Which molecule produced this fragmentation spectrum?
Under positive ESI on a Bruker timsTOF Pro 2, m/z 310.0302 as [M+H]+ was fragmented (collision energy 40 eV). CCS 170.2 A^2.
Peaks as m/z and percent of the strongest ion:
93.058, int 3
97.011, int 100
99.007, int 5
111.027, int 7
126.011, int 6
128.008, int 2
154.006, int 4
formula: C14H12ClNO3S
smiles: O=C(CCc1cccs1)Nc1ccc(Cl)c(C(=O)O)c1
